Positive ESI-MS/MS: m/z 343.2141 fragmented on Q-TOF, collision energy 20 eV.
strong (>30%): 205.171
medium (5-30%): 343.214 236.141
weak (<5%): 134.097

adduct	[M+H]+
formula	C19H26N4O2
fragments	236.141 C12H18N3O2+, 205.171 C13H21N2+
rdbe	9
smiles	Cc1cc(CNC(=O)N2CCN(Cc3ccccc3)C(C)(C)C2)on1
